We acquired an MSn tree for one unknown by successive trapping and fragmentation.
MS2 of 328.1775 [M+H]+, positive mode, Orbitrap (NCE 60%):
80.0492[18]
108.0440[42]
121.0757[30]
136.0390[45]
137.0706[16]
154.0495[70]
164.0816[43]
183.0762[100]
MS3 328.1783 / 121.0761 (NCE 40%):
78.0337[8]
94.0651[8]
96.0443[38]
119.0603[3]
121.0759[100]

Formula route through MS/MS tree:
C17H22N5O2+, minus C10H13N3O2 gives C7H9N2+
Formula	C17H21N5O2
Smiles	Cc1nn(C)c(=O)c(C(=O)N2CCN(c3ccccn3)CC2)c1C
